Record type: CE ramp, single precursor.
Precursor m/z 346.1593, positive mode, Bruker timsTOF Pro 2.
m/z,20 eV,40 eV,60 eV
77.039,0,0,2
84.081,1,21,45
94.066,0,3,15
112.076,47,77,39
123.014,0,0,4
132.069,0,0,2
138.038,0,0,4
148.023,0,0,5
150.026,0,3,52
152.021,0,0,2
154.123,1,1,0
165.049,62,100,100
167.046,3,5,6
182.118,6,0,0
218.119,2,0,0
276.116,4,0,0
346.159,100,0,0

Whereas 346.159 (C18H24N3O2S+) is the most intense fragment under gentle conditions, 165.049 (C8H9N2S+) prevails under harsh ones.
ADDUCT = [M+H]+
FRAGMENTS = 165.049 C8H9N2S+, 150.026 C7H6N2S+, 112.076 C6H10NO+, 94.066 C6H8N+, 84.081 C5H10N+
FORMULA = C18H23N3O2S
SMILES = CCCC(=O)N1CCC(C(=O)N=c2sc3ccccc3n2C)CC1
